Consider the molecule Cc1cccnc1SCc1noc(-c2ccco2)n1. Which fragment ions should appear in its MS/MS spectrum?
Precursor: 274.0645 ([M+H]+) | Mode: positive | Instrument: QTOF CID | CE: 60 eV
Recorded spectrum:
65.039 | 0.11
80.050 | 0.14 (C5H6N+)
92.050 | 1.00 (C6H6N+)
94.029 | 0.54
95.013 | 0.36
124.022 | 0.13 (C6H6NS+)
125.029 | 0.08 (C6H7NS+)
126.038 | 0.11 (C6H8NS+)
Ion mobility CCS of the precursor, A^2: 156.6
